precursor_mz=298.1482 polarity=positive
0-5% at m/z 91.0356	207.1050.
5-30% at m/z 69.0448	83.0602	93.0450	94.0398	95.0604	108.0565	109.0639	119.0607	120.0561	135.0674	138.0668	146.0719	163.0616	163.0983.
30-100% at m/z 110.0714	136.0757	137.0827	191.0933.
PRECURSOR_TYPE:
[M+H]+
Possible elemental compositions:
C8H23N7OS2 (+1.3 ppm), C13H17F2N5O (+2.7 ppm), C13H25F2NS2 (+4.3 ppm), C8H20FN7O2S (+8.8 ppm); 20 CHNOPSFCl formulas within 10 ppm
Molecular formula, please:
C13H17F2N5O
Main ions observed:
191.0933 C9H11N4O+, 163.0983 C8H11N4+, 137.0827 C6H9N4+
If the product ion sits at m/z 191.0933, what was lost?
C4H7F2N
Which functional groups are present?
amide, secondary amine, piperazine, pyrimidine
Proposed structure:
O=C(Nc1cnc(N2CCNCC2)nc1)C1CC(F)(F)C1
Instrument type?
Bruker timsTOF Pro 2
Energy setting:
60 eV
Collision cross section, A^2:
173.5
